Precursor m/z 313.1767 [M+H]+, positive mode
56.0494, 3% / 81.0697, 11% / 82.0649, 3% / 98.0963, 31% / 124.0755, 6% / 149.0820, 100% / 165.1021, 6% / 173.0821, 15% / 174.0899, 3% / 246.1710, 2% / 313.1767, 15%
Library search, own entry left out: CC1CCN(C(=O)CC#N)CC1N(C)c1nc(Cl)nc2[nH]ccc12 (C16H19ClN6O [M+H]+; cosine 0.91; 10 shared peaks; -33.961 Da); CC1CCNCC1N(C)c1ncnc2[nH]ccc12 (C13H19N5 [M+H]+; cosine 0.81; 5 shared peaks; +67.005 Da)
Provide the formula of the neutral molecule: C16H20N6O
Write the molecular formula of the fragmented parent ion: C16H21N6O+
Give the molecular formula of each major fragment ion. 173.0821 C9H9N4+, 165.1021 C9H13N2O+, 149.0820 C7H9N4+, 124.0755 C7H10NO+, 98.0963 C6H12N+, 82.0649 C5H8N+, 81.0697 C6H9+
Sum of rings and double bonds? 10
Which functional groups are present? amide, nitrile, piperidine, pyrimidine
Structure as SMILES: CC1CCN(C(=O)CC#N)CC1N(C)c1ncnc2[nH]ccc12
Proper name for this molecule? Tofacitinib
Instrument: Orbitrap ID-X
Collision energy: NCE 45
